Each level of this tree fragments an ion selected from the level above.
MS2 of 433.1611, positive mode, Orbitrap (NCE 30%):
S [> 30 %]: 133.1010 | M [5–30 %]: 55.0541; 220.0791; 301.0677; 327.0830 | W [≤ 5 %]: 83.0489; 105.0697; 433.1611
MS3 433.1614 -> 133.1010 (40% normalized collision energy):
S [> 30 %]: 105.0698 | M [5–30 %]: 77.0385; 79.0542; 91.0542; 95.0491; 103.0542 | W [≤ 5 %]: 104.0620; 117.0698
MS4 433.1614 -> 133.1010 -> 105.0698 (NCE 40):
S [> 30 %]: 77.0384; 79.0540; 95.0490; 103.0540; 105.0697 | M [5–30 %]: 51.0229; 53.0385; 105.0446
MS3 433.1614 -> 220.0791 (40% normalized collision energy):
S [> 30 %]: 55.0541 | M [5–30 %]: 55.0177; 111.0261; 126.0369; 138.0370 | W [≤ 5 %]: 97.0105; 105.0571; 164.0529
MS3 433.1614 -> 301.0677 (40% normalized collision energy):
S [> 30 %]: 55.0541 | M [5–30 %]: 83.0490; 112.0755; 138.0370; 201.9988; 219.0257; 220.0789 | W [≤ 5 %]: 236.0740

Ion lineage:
C22H29N2O3S2+ -(C12H16N2O3S2)-> C10H13+ -(C2H4)-> C8H9+
C22H29N2O3S2+ -(C10H15NO2S)-> C12H14NOS+
C22H29N2O3S2+ -(C10H12)-> C12H17N2O3S2+
1. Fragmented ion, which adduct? [M+H]+
2. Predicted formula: C22H28N2O3S2
3. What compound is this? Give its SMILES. CCc1ccc(C(C)NS(=O)(=O)c2cc3c(s2)CCN(C(=O)C2CCC2)C3)cc1
4. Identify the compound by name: 5-CYCLOBUTANECARBONYL-N-[1-(4-ETHYLPHENYL)ETHYL]-4H,5H,6H,7H-THIENO[3,2-C]PYRIDINE-2-SULFONAMIDE
